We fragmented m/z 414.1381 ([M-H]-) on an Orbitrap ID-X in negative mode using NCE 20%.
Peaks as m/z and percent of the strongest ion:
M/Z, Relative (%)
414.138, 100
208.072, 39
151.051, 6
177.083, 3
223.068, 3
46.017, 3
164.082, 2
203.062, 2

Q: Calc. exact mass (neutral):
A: 415.1456
Q: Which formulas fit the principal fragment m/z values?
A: 177.083 C10H10FN2-
Q: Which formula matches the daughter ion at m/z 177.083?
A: C10H10FN2-
Q: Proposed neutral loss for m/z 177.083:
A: C10H8FN3O3
Q: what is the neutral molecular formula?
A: C20H19F2N5O3
Q: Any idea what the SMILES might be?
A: Cn1c(=O)c2cc(C(=O)NC3CCN(c4ccc(F)cc4F)C3)cnc2n(C)c1=O
